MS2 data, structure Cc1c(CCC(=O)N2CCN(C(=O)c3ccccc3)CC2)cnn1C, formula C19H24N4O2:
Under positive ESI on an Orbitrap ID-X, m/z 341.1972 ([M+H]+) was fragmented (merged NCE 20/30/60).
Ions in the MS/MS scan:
55.018:4[C3H3O+] 91.054:13 95.049:24[C6H7O+] 97.076:5[C5H9N2+] 105.033:100[C7H5O+] 107.013:4 109.076:81[C6H9N2+] 131.085:13 150.090:5 151.086:29[C8H11N2O+] 166.098:10[C8H12N3O+] 171.055:28[C10H7N2O+] 183.124:9 191.118:47[C11H15N2O+] 200.082:4[C11H10N3O+] 264.150:6 281.177:4[C17H21N4+] 282.080:4 309.171:4[C18H21N4O+] 341.197:51[C19H25N4O2+]
